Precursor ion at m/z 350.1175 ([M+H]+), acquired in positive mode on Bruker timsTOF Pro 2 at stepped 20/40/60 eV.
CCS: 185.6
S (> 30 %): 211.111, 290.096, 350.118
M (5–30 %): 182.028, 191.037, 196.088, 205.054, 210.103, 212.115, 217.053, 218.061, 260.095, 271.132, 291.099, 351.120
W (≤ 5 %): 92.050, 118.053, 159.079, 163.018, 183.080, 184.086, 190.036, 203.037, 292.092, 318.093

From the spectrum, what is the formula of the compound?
C16H19N3O4S
Tentative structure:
c1(-c2nnc3n2CCC(C(=O)OC)CC3)cccc(S(C)(=O)=O)c1
